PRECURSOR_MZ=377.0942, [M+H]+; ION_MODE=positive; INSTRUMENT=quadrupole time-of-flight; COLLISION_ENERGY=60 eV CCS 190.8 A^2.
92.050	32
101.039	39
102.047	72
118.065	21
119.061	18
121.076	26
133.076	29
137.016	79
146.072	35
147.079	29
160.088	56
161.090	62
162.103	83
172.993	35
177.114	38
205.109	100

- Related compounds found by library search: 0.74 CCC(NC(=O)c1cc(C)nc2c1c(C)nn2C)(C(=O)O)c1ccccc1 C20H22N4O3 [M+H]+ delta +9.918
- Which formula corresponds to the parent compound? C18H18Cl2N4O
- Which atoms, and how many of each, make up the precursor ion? C18H19Cl2N4O+
- Major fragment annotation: 205.109 C10H13N4O+; 162.103 C9H12N3+; 137.016 C8H6Cl+
- Equivalents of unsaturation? 11
- Resolved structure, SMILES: Cc1cc(C(=O)NC(C)c2ccc(Cl)cc2Cl)c2c(C)nn(C)c2n1
